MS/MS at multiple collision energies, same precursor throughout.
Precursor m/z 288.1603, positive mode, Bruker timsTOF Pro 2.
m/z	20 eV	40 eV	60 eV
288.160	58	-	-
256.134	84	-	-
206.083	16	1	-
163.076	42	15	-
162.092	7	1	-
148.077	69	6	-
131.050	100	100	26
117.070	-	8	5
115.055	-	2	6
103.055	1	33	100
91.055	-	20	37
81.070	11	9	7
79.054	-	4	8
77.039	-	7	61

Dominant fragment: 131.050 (C9H7O+) at low energy, 103.055 (C8H7+) at high energy.
Question: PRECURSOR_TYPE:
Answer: [M+H]+
Question: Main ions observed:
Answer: 256.134 C16H18NO2+, 206.083 C11H12NO3+, 163.076 C10H11O2+, 148.077 C9H10NO+, 131.050 C9H7O+, 103.055 C8H7+, 91.055 C7H7+, 81.070 C6H9+
Question: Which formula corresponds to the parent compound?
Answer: C17H21NO3
Question: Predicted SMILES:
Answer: COC(=O)c1ccc(CCNC(=O)C2CC=CCC2)cc1
